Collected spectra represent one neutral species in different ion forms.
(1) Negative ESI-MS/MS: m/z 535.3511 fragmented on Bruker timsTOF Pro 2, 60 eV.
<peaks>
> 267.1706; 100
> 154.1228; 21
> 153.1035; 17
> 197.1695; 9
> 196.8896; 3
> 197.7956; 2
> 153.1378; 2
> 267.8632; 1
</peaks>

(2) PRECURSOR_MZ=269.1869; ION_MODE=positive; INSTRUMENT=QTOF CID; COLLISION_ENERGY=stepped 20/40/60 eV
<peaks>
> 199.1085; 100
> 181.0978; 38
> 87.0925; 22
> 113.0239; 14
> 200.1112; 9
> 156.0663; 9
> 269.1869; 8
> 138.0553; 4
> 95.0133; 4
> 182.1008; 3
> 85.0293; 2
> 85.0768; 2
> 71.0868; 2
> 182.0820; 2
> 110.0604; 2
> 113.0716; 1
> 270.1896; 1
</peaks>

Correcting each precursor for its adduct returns 268.1792 from 535.3511 as [2M-H]-, 268.1796 from 269.1869 as [M+H]+.
- Which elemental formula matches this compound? C14H24N2O3
- Major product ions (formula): from the [2M-H]- precursor, 267.1706 C14H23N2O3-, 154.1228 C9H16NO-, 153.1035 C8H13N2O-
- Inferred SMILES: CCC(C)(C)N1CCN(C(=O)C2CC2C(=O)O)CC1
- What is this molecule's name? 2-[4-(2-methylbutan-2-yl)piperazine-1-carbonyl]cyclopropane-1-carboxylic acid
